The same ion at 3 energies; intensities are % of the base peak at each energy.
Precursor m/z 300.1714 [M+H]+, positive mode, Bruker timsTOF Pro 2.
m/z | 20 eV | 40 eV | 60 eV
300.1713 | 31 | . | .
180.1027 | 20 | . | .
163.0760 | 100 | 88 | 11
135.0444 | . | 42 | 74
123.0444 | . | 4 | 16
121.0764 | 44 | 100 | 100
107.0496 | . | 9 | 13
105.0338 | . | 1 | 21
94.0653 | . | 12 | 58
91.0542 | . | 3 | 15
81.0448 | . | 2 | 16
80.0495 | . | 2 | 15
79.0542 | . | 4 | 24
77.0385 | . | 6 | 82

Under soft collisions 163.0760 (C10H11O2+) leads; under hard collisions 121.0764 (C7H9N2+) leads.
Provide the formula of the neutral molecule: C17H21N3O2. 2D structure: c1cc(CNC2CCCc3cn[nH]c32)c2c(c1)OCCCO2.
